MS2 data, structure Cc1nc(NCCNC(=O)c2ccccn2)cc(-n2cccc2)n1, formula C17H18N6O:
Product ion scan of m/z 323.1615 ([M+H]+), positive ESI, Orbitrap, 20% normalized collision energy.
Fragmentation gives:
149.071, 11; 175.098, 5; 201.113, 8; 305.151, 44; 323.161, 100
